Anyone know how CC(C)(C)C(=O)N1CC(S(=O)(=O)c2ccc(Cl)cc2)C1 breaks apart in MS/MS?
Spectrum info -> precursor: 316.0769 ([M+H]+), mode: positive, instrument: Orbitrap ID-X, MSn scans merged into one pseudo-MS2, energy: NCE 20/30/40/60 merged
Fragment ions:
strong (>30%): 57.0696
medium (5-30%): 56.0493 130.9715 158.9664 232.0192 316.0763
weak (<5%): 41.0384
